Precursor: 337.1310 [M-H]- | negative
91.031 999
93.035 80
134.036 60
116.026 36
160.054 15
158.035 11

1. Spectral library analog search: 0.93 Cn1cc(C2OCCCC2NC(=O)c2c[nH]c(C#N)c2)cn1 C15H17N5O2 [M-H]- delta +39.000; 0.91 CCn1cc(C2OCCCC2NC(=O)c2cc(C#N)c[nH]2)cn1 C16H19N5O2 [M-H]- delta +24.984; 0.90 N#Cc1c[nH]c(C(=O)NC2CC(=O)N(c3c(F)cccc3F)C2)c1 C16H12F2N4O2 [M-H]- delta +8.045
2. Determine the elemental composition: C18H18N4O3
3. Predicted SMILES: N#Cc1c[nH]c(C(=O)NC2CC(=O)N(CCOc3ccccc3)C2)c1
4. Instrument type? Bruker timsTOF Pro 2
5. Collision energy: 60 eV
6. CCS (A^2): 184.8
